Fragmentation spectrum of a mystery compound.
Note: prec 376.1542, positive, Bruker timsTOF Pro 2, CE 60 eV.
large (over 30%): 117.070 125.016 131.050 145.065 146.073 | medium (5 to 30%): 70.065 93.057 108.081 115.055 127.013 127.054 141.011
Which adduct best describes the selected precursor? [M+H]+
Mass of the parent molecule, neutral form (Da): 375.1462
Report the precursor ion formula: C18H23ClN5O2+
Fragment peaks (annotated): 145.065 C10H9O+, 131.050 C9H7O+, 125.016 C7H6Cl+, 117.070 C9H9+, 70.065 C4H8N+
Calculated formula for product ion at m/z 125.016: C7H6Cl+
Q: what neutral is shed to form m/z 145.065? C8H14ClN5O
Which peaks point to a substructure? 125.016 = chlorobenzyl, 70.065 = pyrrolinium (proline/pyrrolidine immonium)
Candidate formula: C18H22ClN5O2
Anyone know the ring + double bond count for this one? 10
What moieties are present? amide, secondary amine, benzene ring, pyrrolidine, aryl chloride
Putative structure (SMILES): O1CCCC(NC(=O)c2nnn(C3CCNC3)c2C)c2cccc(Cl)c21
State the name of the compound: N-(9-chloro-2,3,4,5-tetrahydro-1-benzoxepin-5-yl)-5-methyl-1-(pyrrolidin-3-yl)-1H-1,2,3-triazole-4-carboxamide
